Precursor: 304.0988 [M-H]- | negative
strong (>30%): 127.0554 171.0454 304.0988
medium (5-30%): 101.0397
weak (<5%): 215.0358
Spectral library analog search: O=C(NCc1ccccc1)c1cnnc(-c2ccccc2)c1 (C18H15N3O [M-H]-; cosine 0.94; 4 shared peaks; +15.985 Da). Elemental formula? C19H15NO3. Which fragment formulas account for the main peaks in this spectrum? 171.0454 C11H7O2-; 127.0554 C10H7-. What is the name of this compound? 5-benzoyl-N-(3-methylphenyl)-2-furamide. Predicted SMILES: Cc1cccc(NC(=O)c2ccc(C(=O)c3ccccc3)o2)c1. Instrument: Orbitrap ID-X. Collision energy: 20% (normalized).
